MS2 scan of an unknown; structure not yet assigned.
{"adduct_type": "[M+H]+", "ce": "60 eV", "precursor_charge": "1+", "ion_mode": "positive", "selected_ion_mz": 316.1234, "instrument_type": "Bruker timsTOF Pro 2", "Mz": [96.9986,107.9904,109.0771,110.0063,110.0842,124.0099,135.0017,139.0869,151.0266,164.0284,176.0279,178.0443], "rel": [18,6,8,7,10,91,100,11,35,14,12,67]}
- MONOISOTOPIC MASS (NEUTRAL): 315.1154
- What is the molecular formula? C15H17N5OS
- double_bond_equivalents: 10
- List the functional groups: morpholine; thiophene; pyrazole; pyrimidine
- Enter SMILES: Cc1n[nH]c(C)c1C1COCCN1c1ncnc2sccc12
